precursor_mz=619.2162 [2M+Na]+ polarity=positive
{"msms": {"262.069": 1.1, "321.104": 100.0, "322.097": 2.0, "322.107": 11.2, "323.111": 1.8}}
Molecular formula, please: C11H17F3N2O4
Instrument: Bruker timsTOF Pro 2
Which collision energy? stepped 20/40/60 eV
CCS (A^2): 220.7
